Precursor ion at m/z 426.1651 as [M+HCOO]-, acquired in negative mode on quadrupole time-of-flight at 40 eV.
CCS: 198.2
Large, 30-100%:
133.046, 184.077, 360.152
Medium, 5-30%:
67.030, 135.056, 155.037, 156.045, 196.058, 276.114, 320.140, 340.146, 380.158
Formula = C19H22F3N3O2
Groups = amide; alcohol; benzene ring; imidazole; trifluoromethyl
Smiles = O=C(CCc1ccccc1C(F)(F)F)NC1CC(Cn2ccnc2)CC1O
